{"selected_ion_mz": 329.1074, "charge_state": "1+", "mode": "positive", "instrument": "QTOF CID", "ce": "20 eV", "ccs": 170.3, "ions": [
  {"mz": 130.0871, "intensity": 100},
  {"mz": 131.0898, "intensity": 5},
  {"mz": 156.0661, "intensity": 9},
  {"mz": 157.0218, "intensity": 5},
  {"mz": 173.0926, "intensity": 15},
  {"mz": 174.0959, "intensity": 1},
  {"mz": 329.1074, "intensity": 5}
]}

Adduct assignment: [M+H]+. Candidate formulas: C11H20O11 (-1.3 ppm), C15H18ClFN2O3 (+3.4 ppm), C9H21N4O5PS (+9.4 ppm); 73 CHNOPSFCl formulas within 10 ppm. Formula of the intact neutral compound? C15H18ClFN2O3. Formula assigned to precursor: C15H19ClFN2O3+. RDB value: 7. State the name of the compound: N-[(1S)-1-(2-chloro-4-fluorophenyl)ethyl]-3,9-dioxa-7-azabicyclo[3.3.1]nonane-7-carboxamide. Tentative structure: CC(NC(=O)N1CC2COCC(C1)O2)c1ccc(F)cc1Cl.
